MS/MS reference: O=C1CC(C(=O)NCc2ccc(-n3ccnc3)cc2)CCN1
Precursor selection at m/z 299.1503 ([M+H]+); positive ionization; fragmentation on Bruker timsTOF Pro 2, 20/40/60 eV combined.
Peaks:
Low abundance (up to 5%) | 172.0880 [C10H10N3+]
Less abundant (5 to 30%) | 103.0553, 130.0660 [C9H8N+]
Abundant (over 30%) | 157.0770 [C10H9N2+], 299.1520 [C16H19N4O2+]
